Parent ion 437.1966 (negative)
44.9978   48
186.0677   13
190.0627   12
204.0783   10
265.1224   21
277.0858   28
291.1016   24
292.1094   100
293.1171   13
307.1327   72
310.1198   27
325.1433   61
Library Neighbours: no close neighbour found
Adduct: [M+HCOO]-
Candidate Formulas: C10H27ClF2N10O2 (+2.3 ppm), C19H37O2PS2 (+2.9 ppm), C22H29FO5 (-3.8 ppm); 41 CHNOPSFCl formulas within 5 ppm
Formula: C22H29FO5
Fragments: 325.1433 C20H21O4-, 307.1327 C20H19O3-, 292.1094 C19H16O3-
Class: Steroids and steroid derivatives / Hydroxysteroids
Groups: ketone; alcohol; steroid-type tetracycle
Smiles: CC1CC2C3CCC4=CC(=O)C=CC4(C)C3(F)C(O)CC2(C)C1(O)C(=O)CO
Instrument: Orbitrap ID-X
Collision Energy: NCE 60%
